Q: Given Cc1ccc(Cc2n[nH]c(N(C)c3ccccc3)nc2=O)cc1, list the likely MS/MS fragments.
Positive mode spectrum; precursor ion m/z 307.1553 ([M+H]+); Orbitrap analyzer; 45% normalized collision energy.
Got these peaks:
strong (>30%): 307.155 [C18H19N4O+] 215.093 [C11H11N4O+] 187.086 174.066 133.076 132.080 105.069 [C8H9+]
medium (5-30%): 279.160 [C17H19N4+] 176.082 159.091 118.065 106.065 [C7H8N+]
